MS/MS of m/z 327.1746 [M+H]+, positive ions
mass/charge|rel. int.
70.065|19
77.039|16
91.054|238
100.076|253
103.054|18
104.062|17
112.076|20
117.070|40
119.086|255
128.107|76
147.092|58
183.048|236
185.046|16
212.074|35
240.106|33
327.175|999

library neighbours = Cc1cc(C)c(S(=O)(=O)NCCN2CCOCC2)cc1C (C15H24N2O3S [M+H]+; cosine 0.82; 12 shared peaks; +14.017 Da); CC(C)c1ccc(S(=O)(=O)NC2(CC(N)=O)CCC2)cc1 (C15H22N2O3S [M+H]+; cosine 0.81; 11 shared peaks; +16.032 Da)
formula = C16H26N2O3S
fragments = 119.086 C9H11+, 100.076 C5H10NO+, 91.054 C7H7+
diagnostic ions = 100.076 = methylene-morpholinium, 91.054 = benzyl/tropylium
smiles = CC(C)c1ccc(S(=O)(=O)NCCCN2CCOCC2)cc1
instrument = Bruker timsTOF Pro 2
collision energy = 20/40/60 eV combined
ccs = 179.8
